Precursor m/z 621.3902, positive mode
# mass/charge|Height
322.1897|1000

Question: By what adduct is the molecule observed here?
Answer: [2M+Na]+
Question: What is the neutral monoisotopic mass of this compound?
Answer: 299.1998
Question: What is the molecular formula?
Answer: C18H25N3O
Question: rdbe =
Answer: 8
Question: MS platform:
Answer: Bruker timsTOF Pro 2
Question: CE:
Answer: 20/40/60 eV combined
Question: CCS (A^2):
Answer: 262.2
